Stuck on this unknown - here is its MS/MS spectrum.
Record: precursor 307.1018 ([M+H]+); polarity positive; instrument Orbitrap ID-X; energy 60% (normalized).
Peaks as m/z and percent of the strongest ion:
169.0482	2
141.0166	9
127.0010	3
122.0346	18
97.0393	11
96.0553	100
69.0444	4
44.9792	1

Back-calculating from [M+H]+, 307.1018 - 1.0073 yields a neutral mass of 306.0945 Da.
Filtering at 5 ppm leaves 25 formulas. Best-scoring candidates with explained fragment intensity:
C14H15FN4OS -1.8 ppm, 100%
C11H13F3N4O3 +1.8 ppm, 99%
C8H15ClN8O3 -3.4 ppm, 99%
Fragment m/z 44.9792 (CHS+) is derivable from C14H15FN4OS only; C11H13F3N4O3 lacks the atoms for it.
Formula C14H15FN4OS matches the most product ion signal (-1.8 ppm, 9 rings plus double bonds).
Identify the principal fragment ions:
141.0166 C7H6FS+, loss of C7H10N4O
127.0010 C6H4FS+, loss of C8H12N4O
122.0346 C5H4N3O+, loss of C9H12FNS
97.0393 C4H5N2O+, loss of C10H11FN2S
96.0553 C4H6N3+, loss of C10H10FNOS
69.0444 C3H5N2+, loss of C11H11FN2OS
The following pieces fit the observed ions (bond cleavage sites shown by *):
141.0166 *CSc1ccc(F)cc1
127.0010 *Sc1ccc(F)cc1
122.0346 *C(=O)Nc1ncccn1
97.0393 *CCCNC(=O)N*
Structure: c1cc(SCCCNC(=O)Nc2ncccn2)ccc1F (C14H15FN4OS).
